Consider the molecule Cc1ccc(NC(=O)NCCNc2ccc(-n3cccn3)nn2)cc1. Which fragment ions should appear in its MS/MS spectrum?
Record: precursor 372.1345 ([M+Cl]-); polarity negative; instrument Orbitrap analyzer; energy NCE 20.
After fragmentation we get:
- 229.0842(100)
- 372.1346(93)
- 203.1050(27)
- 336.1577(25)
